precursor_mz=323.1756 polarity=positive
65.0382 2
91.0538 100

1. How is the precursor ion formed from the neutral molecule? [M+H]+
2. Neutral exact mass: 322.1681
3. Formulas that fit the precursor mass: C11H24FN6O2P (+0.3 ppm), C20H22N2O2 (+0.6 ppm), C17H26ClF3 (+2.5 ppm); 14 CHNOPSFCl formulas within 5 ppm
4. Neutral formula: C20H22N2O2
5. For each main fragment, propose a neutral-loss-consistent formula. 91.0538 C7H7+
6. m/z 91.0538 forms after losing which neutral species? C13H16N2O2
7. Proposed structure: Cc1cccc(C)c1NC(=O)C1CC(=O)N(Cc2ccccc2)C1
8. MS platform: Orbitrap ID-X
9. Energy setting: NCE 60%
